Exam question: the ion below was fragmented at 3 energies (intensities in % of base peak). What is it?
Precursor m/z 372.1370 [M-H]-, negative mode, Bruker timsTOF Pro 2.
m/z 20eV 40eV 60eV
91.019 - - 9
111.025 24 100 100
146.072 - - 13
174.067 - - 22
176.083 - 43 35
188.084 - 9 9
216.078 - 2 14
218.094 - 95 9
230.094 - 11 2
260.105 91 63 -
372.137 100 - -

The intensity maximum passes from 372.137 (C19H19FN3O4-) at low energy to 111.025 (C6H4FO-) at high energy.
What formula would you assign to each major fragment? 230.094 C12H12N3O2-; 218.094 C11H12N3O2-; 216.078 C11H10N3O2-; 176.083 C9H10N3O-; 174.067 C9H8N3O-; 146.072 C8H8N3-; 111.025 C6H4FO-
Best-fit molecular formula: C19H20FN3O4
Annotation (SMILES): c1ccc(F)c(OCCNC(=O)c2cc(NC(C)=O)cc(NC(C)=O)c2)c1
